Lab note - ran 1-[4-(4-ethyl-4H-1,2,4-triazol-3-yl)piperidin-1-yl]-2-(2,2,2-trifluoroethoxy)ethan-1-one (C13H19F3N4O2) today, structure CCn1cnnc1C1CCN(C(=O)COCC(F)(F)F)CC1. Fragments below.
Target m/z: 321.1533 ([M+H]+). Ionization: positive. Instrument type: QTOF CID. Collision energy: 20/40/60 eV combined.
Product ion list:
321.1535 100 C13H20F3N4O2+
303.1427 11 C13H18F3N4O+
221.1397 10 C11H17N4O+
206.0790 13 C9H11F3NO+
193.1079 3 C9H13N4O+
181.1451 7 C9H17N4+
165.1157 2
164.1161 4
153.1134 3 C7H13N4+
151.0986 3
137.0935 3
136.0843 7
124.0872 5 C6H10N3+
122.0695 8 C6H8N3+
113.0211 8 C3H4F3O+
98.0715 3 C4H8N3+
96.0809 11 C6H10N+
96.0557 2 C4H6N3+
94.0653 2 C6H8N+
82.0653 6 C5H8N+
